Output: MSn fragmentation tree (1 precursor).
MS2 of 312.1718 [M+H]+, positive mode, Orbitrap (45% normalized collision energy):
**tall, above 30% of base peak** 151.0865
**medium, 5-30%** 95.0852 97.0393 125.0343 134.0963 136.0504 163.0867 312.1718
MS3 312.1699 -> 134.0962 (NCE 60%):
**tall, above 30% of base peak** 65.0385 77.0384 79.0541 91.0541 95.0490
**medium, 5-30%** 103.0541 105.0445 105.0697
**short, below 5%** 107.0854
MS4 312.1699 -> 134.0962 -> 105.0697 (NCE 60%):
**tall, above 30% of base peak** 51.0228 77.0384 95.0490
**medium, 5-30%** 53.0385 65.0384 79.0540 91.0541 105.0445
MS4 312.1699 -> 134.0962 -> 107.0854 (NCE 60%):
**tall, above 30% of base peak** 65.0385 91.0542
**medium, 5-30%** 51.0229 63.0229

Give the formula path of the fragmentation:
C18H22N3O2+ -(C9H10N2O2)-> C9H12N+ -(CH3N)-> C8H9+
C18H22N3O2+ -(C9H10N2O2)-> C9H12N+ -(CHN)-> C8H11+
Formula: C18H21N3O2
Smiles: Cc1cccc(NC(=O)Cn2cnc3c(c2=O)CCCC3)c1C
